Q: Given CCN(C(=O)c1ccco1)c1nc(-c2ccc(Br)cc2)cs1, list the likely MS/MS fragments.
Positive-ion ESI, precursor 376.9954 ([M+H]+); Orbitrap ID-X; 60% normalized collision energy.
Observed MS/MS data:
strong (>30%): 94.029 [C5H4NO+] 95.013 [C5H3O2+] 175.009
medium (5-30%): 202.019 [C10H6N2OS+]
weak (<5%): 122.060 [C7H8NO+] 134.018 280.938 [C10H6BrN2OS+]
